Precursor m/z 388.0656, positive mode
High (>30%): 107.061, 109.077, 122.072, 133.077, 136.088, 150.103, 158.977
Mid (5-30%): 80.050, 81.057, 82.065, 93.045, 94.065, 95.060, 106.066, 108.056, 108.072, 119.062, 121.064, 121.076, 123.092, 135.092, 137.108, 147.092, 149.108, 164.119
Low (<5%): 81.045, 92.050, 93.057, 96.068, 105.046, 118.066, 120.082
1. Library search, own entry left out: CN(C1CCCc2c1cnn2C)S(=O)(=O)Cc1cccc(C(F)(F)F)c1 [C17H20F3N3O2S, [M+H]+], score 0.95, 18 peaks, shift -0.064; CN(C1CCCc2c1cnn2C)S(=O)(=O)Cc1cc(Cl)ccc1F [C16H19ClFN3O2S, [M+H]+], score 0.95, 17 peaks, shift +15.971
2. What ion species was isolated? [M+H]+
3. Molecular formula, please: C16H19Cl2N3O2S
4. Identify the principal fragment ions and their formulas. 158.977 C7H5Cl2+, 150.103 C8H12N3+, 122.072 C6H8N3+, 109.077 C6H9N2+, 107.061 C6H7N2+
5. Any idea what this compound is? 1-(2,4-dichlorophenyl)-N-methyl-N-(1-methyl-4,5,6,7-tetrahydro-1H-indazol-4-yl)methanesulfonamide
6. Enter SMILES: CN(C1CCCc2c1cnn2C)S(=O)(=O)Cc1ccc(Cl)cc1Cl
7. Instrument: Bruker timsTOF Pro 2
8. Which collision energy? 60 eV
9. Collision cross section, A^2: 183.9
